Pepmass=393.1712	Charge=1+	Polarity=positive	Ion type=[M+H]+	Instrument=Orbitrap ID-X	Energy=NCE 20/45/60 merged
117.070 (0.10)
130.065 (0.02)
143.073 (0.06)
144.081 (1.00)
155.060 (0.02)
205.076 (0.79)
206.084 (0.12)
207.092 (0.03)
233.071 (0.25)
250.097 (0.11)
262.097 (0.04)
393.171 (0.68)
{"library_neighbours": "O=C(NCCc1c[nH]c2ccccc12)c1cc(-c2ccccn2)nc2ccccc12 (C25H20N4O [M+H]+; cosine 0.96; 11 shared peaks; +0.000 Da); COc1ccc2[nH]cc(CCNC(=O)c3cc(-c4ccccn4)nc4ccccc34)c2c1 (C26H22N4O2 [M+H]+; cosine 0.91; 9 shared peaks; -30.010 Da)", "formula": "C25H20N4O", "smiles": "O=C(NCCc1c[nH]c2ccccc12)c1cc(-c2cccnc2)nc2ccccc12"}
